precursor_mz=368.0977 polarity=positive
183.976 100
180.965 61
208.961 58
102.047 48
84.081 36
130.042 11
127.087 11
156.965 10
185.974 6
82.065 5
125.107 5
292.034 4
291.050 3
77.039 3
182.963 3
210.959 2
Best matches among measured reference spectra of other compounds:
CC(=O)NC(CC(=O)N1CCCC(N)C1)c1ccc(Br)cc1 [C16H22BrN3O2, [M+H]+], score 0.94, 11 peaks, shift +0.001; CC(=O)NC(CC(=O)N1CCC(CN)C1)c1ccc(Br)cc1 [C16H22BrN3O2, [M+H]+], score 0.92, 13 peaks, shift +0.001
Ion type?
[M+H]+
Neutral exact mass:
367.0895
Which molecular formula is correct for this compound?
C16H22BrN3O2
Key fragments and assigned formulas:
208.961 C9H6BrO+; 183.976 C7H7BrN+; 180.965 C8H6Br+; 156.965 C6H6Br+; 127.087 C6H11N2O+; 125.107 C7H13N2+; 84.081 C5H10N+; 82.065 C5H8N+
Do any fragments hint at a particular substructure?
77.039 = phenyl
Top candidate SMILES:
CC(=O)NC(CC(=O)N1CCCC1CN)c1ccc(Br)cc1
Name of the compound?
N-{3-[2-(aminomethyl)pyrrolidin-1-yl]-1-(4-bromophenyl)-3-oxopropyl}acetamide
MS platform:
Bruker timsTOF Pro 2
CE:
60 eV
CCS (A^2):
182.9
